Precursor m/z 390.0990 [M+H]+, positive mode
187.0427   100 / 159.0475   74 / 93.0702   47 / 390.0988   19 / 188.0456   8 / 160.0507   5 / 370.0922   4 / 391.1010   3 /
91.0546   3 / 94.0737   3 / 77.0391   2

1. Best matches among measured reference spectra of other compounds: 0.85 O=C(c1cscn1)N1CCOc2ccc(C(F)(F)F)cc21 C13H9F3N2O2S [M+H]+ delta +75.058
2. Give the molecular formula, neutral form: C17H18F3NO4S
3. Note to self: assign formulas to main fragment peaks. 187.0427 C8H11O3S+, 159.0475 C7H11O2S+, 93.0702 C7H9+
4. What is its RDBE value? 8
5. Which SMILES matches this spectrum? O=C(C1CC12CCS(=O)(=O)CC2)N1CCOc2ccc(C(F)(F)F)cc21
6. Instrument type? Bruker timsTOF Pro 2
7. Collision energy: 20 eV
8. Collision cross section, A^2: 180.9
